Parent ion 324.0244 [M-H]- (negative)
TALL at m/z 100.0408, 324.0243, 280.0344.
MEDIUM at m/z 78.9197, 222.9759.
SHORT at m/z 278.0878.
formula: C14H16BrNO3
fragments: 280.0344 C13H15BrNO-, 100.0408 C4H6NO2-, 78.9197 Br-
smiles: Cc1cc(CCC(=O)NC2(C(=O)O)CC2)ccc1Br
name: 1-[3-(4-bromo-3-methylphenyl)propanamido]cyclopropane-1-carboxylic acid
instrument: Bruker timsTOF Pro 2
collision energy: 20 eV
ccs: 171.8
